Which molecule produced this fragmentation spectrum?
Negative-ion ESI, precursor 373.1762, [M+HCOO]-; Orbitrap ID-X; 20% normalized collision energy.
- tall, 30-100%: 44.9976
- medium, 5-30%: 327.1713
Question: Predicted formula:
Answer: C19H24N2O3
Question: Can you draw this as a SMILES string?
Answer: Cc1noc(C)c1CC(=O)NCC1(c2ccccc2)CCOCC1
